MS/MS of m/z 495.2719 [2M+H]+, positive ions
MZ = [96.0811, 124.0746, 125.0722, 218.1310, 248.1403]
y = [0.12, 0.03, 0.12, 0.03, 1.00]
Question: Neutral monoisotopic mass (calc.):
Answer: 247.1321
Question: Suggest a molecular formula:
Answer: C13H17N3O2
Question: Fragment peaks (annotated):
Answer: 248.1403 C13H18N3O2+, 125.0722 C6H9N2O+, 124.0746 C7H10NO+, 96.0811 C6H10N+
Question: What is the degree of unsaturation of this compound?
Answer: 7
Question: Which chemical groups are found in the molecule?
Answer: amide, secondary amine, pyridine, pyrrolidine
Question: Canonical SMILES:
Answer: O=C(NCc1cncc(O)c1)C12CCC1CNC2
Question: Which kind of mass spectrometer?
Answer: Bruker timsTOF Pro 2
Question: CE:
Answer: 40 eV
Question: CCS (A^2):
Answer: 228.9
